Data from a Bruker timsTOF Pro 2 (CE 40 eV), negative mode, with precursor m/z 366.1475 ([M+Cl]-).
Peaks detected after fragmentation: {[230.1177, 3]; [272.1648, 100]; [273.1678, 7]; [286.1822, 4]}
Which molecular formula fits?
C19H25NO4
Molecular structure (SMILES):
C(C=C)C1N(C(=O)c2cccc(OCC(=O)O)c2)CCCC1(C)C
